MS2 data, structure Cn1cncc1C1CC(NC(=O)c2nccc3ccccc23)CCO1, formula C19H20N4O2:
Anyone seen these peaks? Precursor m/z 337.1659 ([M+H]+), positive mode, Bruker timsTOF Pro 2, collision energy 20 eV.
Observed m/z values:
small peaks [0-5%]: 156.045
mid-size peaks [5-30%]: 109.077 / 135.092
big peaks [30-100%]: 165.103 / 229.098 / 337.167
